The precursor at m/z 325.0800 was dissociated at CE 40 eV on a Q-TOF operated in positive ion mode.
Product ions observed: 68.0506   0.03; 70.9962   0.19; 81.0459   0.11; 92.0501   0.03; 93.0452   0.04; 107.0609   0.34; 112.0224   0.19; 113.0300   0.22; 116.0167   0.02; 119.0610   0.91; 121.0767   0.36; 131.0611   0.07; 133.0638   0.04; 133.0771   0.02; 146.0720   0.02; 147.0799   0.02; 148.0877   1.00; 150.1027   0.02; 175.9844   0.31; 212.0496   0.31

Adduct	[M+H]+
Formula	C13H16N4O2S2
Smiles	Cc1nc(C)c(S(=O)(=O)N2CCC(c3cnccn3)C2)s1
